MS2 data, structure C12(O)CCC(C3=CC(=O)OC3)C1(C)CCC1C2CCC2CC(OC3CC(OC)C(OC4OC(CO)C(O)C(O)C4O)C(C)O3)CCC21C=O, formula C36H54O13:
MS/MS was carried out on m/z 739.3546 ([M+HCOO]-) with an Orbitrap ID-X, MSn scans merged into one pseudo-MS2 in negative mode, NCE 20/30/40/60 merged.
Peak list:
85.029:100 161.045:84 71.014:80 101.024:74 113.024:55 55.019:37 73.029:30 57.034:27
